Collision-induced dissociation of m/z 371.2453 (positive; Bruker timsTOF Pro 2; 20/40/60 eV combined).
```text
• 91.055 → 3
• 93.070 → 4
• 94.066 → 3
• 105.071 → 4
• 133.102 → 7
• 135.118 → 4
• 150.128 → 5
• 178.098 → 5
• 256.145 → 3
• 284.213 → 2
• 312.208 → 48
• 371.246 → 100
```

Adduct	[M+H]+
Neutral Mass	370.2369
Formula	C21H30N4O2
Fragments	312.208 C19H26N3O+; 178.098 C9H12N3O+; 150.128 C10H16N+; 135.118 C10H15+; 133.102 C10H13+
Smiles	CC(=O)NC12CC3CC(C1)CC(C(=O)Nc1cnc(C(C)(C)C)nc1)(C3)C2
